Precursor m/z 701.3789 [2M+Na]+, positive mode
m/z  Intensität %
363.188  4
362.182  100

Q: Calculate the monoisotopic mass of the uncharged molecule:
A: 339.1947
Q: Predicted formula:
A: C20H25N3O2
Q: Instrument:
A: Bruker timsTOF Pro 2
Q: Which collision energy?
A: 60 eV
Q: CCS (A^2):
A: 259.7
